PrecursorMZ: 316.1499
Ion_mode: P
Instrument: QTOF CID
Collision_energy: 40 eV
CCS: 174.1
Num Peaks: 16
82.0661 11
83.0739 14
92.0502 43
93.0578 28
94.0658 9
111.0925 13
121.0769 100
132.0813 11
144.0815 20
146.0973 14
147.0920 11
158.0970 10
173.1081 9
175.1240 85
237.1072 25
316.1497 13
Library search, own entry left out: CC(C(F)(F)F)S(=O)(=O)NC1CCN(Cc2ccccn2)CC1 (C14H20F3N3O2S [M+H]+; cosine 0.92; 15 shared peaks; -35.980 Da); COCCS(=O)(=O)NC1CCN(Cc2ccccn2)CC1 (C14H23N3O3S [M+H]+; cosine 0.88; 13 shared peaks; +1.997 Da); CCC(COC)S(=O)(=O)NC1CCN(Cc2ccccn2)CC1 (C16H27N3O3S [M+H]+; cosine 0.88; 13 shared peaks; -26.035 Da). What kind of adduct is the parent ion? [M+H]+. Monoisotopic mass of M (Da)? 315.1417. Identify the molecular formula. C14H22FN3O2S. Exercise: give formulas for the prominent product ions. 237.1072 C9H18FN2O2S+; 111.0925 C6H11N2+; 93.0578 C6H7N+; 83.0739 C5H9N+; 82.0661 C5H8N+. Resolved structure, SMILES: O=S(=O)(CCCF)NC1CCN(Cc2ccccn2)CC1. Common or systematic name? 3-fluoro-N-{1-[(pyridin-2-yl)methyl]piperidin-4-yl}propane-1-sulfonamide.
